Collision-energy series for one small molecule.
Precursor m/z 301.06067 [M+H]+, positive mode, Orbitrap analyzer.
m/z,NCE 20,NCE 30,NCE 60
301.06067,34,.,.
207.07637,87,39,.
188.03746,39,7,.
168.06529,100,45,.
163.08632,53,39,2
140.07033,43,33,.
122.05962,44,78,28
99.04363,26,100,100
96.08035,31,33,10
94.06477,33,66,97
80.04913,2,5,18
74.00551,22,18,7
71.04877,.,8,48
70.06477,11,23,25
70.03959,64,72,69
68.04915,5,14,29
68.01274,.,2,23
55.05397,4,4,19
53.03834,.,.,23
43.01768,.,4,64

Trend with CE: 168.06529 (C8H10NO3+) dominant early, 99.04363 (C5H7O2+) dominant late.
{"formula": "C10H12N4O5S", "name": "Tazobactam", "smiles": "CC1(Cn2ccnn2)C(C(=O)O)N2C(=O)CC2S1(=O)=O"}
